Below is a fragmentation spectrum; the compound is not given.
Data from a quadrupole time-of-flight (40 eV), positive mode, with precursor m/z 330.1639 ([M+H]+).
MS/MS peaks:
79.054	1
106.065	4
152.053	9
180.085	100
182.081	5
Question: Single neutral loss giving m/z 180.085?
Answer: C8H10N2O
Question: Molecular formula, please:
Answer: C18H23N3OS
Question: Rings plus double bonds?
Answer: 9
Question: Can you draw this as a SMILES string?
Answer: NC(=O)C(NCCCc1nc2c(s1)CCCC2)c1ccccc1
